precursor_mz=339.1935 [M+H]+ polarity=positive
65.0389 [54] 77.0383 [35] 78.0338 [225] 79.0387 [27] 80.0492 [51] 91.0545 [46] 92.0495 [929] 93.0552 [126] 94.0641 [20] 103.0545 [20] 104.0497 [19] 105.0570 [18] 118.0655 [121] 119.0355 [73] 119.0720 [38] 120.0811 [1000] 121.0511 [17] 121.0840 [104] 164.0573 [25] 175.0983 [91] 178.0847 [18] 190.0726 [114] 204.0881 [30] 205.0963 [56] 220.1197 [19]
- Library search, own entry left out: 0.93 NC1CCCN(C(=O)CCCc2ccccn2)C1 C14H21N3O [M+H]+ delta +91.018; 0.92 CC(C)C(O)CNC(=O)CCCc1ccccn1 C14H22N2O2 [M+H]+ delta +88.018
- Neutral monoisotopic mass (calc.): 338.1855
- Formula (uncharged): C18H22N6O
- Connectivity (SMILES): c1ccnc(C(CC)NC(=O)c2cc(C(C)(C)C)n3ncnc3n2)c1
- Instrument: Bruker timsTOF Pro 2
- Collision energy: 60 eV
- CCS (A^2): 190.1
